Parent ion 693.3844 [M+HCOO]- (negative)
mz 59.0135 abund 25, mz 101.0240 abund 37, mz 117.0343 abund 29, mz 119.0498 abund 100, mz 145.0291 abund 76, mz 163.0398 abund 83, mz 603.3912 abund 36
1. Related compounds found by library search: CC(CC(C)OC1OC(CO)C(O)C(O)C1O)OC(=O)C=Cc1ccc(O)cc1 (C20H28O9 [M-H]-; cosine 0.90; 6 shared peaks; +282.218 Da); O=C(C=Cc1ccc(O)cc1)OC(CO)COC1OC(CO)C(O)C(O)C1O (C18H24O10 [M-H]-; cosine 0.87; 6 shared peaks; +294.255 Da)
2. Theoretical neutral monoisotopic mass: 648.3873
3. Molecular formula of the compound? C36H56O10
4. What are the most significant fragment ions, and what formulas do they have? 603.3912 C35H55O8-, 163.0398 C9H7O3-, 145.0291 C9H5O2-, 119.0498 C8H7O-, 117.0343 C8H5O-, 101.0240 C4H5O3-, 59.0135 C2H3O2-
5. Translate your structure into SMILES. CC1CCC2(C(=O)O)CCC3(C(=O)O)C(=CCC4C5(C)CCC(OC6OC(CO)C(O)C(O)C6O)C(C)(C)C5CCC43C)C2C1C
6. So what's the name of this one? Quinovic acid 3-O-beta-D-glucoside
7. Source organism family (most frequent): Rubiaceae
8. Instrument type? Orbitrap ID-X
9. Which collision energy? NCE 60
